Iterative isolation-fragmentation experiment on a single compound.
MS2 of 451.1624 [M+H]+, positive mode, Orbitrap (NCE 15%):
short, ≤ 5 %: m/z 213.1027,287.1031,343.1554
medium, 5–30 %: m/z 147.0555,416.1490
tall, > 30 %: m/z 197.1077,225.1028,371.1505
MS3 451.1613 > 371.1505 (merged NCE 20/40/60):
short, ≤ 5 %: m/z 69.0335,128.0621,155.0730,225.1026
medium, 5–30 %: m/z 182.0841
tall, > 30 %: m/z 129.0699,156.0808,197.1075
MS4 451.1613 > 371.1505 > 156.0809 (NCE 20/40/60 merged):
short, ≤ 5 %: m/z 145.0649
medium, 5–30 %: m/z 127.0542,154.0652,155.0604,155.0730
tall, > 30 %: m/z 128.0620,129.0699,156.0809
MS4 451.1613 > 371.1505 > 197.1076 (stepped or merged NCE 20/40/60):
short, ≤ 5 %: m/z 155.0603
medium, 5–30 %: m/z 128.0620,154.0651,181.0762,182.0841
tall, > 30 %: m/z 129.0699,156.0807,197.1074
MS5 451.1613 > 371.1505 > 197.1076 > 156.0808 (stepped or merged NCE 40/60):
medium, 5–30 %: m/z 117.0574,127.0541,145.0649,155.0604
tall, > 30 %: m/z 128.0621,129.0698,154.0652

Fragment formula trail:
C23H23N4O6+ -(CH4O4)-> C22H19N4O2+ -(C11H9N3O2)-> C11H10N+
C23H23N4O6+ -(CH4O4)-> C22H19N4O2+ -(C9H6N2O2)-> C13H13N2+ -(C2H3N)-> C11H10N+
Molecular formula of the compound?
C23H22N4O6
What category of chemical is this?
Organoheterocyclic compounds > Diazanaphthalenes > Benzodiazines
Structure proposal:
C12N(C(=O)C(C)(C)N1O)c1ccccc1C2(O)CC(C(=O)O)n1cnc2ccccc2c1=O
